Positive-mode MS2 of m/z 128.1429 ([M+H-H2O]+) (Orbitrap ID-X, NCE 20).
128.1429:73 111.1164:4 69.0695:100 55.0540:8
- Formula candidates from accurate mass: C8H19NO (-3.3 ppm)
- From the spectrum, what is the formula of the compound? C8H19NO
- What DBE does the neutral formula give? 0
- Structural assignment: CC(N)CCCC(C)(C)O
